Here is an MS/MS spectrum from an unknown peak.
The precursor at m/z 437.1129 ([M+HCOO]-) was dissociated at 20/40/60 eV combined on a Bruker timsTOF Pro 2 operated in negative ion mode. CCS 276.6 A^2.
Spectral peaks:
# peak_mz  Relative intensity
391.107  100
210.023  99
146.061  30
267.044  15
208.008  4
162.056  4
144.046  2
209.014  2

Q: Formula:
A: C17H20N4O5S
Q: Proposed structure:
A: CCc1noc(C2CC(O)CN2S(=O)(=O)c2ccc3c(c2)C(=O)NCC3)n1
